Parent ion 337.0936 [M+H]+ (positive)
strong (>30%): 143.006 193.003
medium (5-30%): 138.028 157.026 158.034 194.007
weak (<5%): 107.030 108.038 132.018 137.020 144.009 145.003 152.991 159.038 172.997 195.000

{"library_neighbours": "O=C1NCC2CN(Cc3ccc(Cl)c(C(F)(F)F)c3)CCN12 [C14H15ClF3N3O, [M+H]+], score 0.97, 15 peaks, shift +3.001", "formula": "C14H16ClF3N2O2", "precursor_ion": "C14H17ClF3N2O2+", "fragments": "193.003 C8H5ClF3+; 158.034 C8H5F3+; 157.026 C8H4F3+; 138.028 C8H4F2+; 137.020 C8H3F2+", "smiles": "CC1CN(Cc2cc(Cl)cc(C(F)(F)F)c2)CC(C(N)=O)O1", "instrument": "Bruker timsTOF Pro 2", "collision_energy": "60 eV", "ccs": "175.9"}
